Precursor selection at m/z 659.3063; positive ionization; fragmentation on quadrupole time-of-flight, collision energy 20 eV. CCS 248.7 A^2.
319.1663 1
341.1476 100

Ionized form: [2M+Na]+
Monoisotopic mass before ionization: 318.1580
Elemental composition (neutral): C17H22N2O4
Key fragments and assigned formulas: 341.1476 C17H22N2NaO4+
